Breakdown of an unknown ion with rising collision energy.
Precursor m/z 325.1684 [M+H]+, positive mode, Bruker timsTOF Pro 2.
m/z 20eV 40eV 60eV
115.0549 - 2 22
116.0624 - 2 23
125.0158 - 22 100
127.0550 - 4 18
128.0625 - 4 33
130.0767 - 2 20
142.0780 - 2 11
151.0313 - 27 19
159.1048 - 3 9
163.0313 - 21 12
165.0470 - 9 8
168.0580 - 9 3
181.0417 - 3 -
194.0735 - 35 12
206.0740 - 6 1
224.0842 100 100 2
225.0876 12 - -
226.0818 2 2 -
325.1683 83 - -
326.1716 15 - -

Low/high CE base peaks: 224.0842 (C12H15ClNO+) / 125.0158 (C7H6Cl+).
fragments	224.0842 C12H15ClNO+; 194.0735 C11H13ClN+; 163.0313 C10H8Cl+; 151.0313 C9H8Cl+; 142.0780 C11H10+; 130.0767 C10H10+; 128.0625 C10H8+; 127.0550 C10H7+
formula	C17H25ClN2O2
smiles	CC(C)NC(=O)CCN1CC(CO)C(c2ccc(Cl)cc2)C1
